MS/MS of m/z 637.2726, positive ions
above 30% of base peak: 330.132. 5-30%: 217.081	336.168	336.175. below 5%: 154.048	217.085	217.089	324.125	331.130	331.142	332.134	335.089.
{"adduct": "[2M+Na]+", "formula": "C16H21NO5", "groups": "carboxylic acid, amide, benzene ring, morpholine", "smiles": "Cc1cc(C)cc(OCCC(=O)N2CCOCC2C(=O)O)c1", "instrument": "Bruker timsTOF Pro 2", "collision_energy": "40 eV", "ccs": "237.5"}
